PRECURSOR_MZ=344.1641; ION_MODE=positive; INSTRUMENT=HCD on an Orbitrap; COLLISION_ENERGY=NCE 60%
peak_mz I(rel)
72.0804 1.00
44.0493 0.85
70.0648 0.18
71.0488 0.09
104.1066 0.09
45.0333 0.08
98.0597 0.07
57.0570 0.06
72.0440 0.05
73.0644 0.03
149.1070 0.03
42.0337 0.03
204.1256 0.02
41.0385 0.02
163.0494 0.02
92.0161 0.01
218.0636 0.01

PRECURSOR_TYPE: [M+H]+
What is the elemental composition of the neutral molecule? C15H25N3O4S
Product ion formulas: 104.1066 C5H14NO+, 98.0597 C5H8NO+, 72.0804 C4H10N+, 71.0488 C4H7O+, 70.0648 C4H8N+, 57.0570 C3H7N+, 45.0333 C2H5O+, 44.0493 C2H6N+
Canonical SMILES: N(C)(CCCOC)C(=O)Nc1ccc(S(=O)(=O)N(C)C)c(C)c1
